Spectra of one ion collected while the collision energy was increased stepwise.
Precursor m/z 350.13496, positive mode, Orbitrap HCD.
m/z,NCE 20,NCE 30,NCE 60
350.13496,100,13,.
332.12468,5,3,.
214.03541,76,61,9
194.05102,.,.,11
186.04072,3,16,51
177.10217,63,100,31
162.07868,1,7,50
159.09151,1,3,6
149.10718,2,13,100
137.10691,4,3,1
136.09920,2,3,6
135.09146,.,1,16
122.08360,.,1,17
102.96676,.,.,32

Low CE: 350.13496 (C17H24N3OS2+) most intense. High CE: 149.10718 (C9H13N2+) most intense.
Which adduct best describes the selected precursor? [M+H]+
Which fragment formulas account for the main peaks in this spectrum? 214.03541 C9H12NOS2+; 194.05102 C9H10N2OS+; 186.04072 C8H12NS2+; 177.10217 C10H13N2O+; 162.07868 C9H10N2O+; 149.10718 C9H13N2+; 135.09146 C8H11N2+; 122.08360 C7H10N2+
Molecular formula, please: C17H23N3OS2
What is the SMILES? CN(C)c1ccc(NC(=O)CSc2nc(C(C)(C)C)cs2)cc1
